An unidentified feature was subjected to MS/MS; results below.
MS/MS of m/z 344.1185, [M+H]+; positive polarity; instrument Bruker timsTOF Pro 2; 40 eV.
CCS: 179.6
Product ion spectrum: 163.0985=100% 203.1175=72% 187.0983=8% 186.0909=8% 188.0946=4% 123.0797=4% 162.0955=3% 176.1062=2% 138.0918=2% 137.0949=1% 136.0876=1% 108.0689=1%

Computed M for [M+H]+: 344.1185 - 1.0073 = 343.1112
Candidates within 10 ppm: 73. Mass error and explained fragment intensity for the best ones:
C11H12F3N9O -1.4 ppm, 100%
C14H11F2N9 +2.0 ppm, 100%
C16H17N5O2S +2.7 ppm, 100%
Same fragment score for C16H17N5O2S and C14H11F2N9; reported formula C16H17N5O2S (error +2.7 ppm, RDBE 11).
Subformula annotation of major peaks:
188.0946 C9H10N5+, loss of C7H8O2S
187.0983 C10H11N4+, loss of C6H7NO2S
Substructure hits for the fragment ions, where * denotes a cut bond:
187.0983 *c1cc(C)nn1-c1nc(C)cc(C)n1
Candidate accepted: Cc1cc(C)nc(-n2nc(C)cc2NS(=O)(=O)c2ccccc2)n1, C16H17N5O2S.
Heads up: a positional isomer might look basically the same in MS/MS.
